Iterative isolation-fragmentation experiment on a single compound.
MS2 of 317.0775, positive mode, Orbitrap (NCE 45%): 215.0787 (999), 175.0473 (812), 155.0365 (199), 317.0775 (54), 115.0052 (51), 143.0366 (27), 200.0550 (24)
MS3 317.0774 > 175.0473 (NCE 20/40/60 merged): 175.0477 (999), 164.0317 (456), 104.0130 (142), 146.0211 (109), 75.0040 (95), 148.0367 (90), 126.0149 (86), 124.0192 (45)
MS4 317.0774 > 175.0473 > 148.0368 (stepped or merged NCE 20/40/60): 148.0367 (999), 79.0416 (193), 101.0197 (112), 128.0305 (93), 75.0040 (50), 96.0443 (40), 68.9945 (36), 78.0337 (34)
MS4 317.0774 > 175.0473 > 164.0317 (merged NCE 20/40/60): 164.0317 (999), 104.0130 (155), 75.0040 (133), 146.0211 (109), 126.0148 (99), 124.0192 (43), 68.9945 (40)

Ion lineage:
C13H13ClF3N4+ -(C6H7ClN2)-> C7H6F3N2+ -(CHN)-> C6H5F3N+
{"adduct": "[M+H]+", "formula": "C13H12ClF3N4", "smiles": "FC(F)(F)c1ccc(N2CC(Cn3cc(Cl)cn3)C2)nc1", "name": "2-{3-[(4-chloro-1H-pyrazol-1-yl)methyl]azetidin-1-yl}-5-(trifluoromethyl)pyridine"}
